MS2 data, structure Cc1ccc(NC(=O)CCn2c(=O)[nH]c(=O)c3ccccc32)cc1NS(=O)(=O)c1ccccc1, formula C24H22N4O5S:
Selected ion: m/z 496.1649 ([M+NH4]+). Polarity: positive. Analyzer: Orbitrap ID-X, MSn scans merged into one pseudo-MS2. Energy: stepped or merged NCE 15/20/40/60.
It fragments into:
# mz	Rel. Int.	Annotation
51.0229	17
55.0178	69	C3H3O+
90.0338	26
132.0443	59	C8H6NO+
146.0236	31	C8H4NO2+
163.0501	69	C8H7N2O2+
175.0502	51	C9H7N2O2+
217.0609	100	C11H9N2O3+
